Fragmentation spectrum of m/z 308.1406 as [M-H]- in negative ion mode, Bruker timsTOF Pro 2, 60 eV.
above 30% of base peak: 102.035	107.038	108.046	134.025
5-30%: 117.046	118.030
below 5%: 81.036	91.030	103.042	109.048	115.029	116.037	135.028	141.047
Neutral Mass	309.1477
Precursor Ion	C18H18N3O2-
Fragments	134.025 C7H4NO2-, 108.046 C6H6NO-, 107.038 C6H5NO-
Formula	C18H19N3O2
Rdbe	11
Groups	amide; aniline nitrogen; nitrile; benzene ring
Smiles	CCCOc1ccccc1NC(=O)CNc1ccc(C#N)cc1
